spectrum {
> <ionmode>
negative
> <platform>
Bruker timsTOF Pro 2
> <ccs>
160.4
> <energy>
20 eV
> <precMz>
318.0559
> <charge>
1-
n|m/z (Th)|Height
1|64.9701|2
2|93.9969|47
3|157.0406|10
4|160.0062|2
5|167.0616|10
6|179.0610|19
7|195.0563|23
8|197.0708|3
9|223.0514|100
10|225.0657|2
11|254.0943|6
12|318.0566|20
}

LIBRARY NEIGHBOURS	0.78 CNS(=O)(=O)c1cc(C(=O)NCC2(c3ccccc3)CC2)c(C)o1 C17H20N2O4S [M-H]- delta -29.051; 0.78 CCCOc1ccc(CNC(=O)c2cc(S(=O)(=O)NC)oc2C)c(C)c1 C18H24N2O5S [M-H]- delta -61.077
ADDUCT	[M-H]-
CANDIDATE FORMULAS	C14H11ClFN5O (-1.4 ppm), C14H13N3O4S (+1.6 ppm), C9H11ClF5N5 (+2.7 ppm), C12H15FNO6P (+3.4 ppm), C12H18NO5PS (-3.6 ppm); 70 CHNOPSFCl formulas within 10 ppm
FORMULA	C14H13N3O4S
FRAGMENTS	223.0514 C13H7N2O2-, 195.0563 C12H7N2O-, 179.0610 C12H7N2-, 157.0406 C9H5N2O-, 93.9969 CH4NO2S-
RDBE	10
GROUPS	amide; sulfonamide; benzene ring; indole; furan
SMILES	CNS(=O)(=O)c1cc(C(=O)Nc2cccc3[nH]ccc23)co1
